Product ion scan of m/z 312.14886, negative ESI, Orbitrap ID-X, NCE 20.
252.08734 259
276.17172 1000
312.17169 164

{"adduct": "[M+Cl]-", "candidate_formulas": "C15H23N3O2 (+1.6 ppm), C12H24FN3O3 (-2.6 ppm), C13H28NO3P (-4.4 ppm); 5 CHNOPSFCl formulas within 5 ppm", "formula": "C15H23N3O2", "smiles": "Cc1nnccc1C(=O)NC1(CO)CCCCCCC1"}
